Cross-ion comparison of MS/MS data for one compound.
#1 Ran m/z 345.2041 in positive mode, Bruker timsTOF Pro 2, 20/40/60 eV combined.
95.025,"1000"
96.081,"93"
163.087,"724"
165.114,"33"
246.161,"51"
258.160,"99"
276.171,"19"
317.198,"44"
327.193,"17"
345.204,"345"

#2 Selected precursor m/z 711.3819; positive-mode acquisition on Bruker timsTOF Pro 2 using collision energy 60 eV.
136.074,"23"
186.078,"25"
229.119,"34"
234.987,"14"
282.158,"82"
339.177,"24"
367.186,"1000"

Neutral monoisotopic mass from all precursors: 344.1968 from 345.2041 as [M+H]+, 344.1963 from 711.3819 as [2M+Na]+.
Formula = C17H24N6O2
Fragments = from the [M+H]+ precursor, 258.160 C15H20N3O+; 246.161 C14H20N3O+; 163.087 C9H11N2O+; 96.081 C6H10N+; 95.025 C4H3N2O+
Smiles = O=C(c1ccn(C2CCCC2)n1)N1CCCC(O)(Cn2ccnn2)C1
